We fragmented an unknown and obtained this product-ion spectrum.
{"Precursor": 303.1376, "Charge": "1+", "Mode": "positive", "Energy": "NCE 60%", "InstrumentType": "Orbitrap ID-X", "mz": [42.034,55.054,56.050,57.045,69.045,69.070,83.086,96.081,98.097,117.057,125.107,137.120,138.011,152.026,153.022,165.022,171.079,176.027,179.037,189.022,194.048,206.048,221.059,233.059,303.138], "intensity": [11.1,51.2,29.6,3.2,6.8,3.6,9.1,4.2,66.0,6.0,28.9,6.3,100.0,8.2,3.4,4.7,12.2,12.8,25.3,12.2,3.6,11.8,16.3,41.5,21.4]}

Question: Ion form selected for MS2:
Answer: [M+H]+
Question: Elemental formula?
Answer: C16H19ClN4
Question: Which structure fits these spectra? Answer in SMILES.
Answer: Cc1nnc(-c2cccc(Cl)c2)nc1N1CCC(C)CC1
